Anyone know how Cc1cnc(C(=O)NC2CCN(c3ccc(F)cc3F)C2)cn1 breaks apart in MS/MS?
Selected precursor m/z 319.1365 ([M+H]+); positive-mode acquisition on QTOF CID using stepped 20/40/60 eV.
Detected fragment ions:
93.046|7%; 95.030|3%; 113.020|7%; 120.025|4%; 127.036|3%; 140.032|41%; 142.048|19%; 148.031|3%; 154.047|2%; 162.072|2%; 166.047|2%; 180.063|6%; 182.078|49%; 319.138|100%
CCS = 171.7
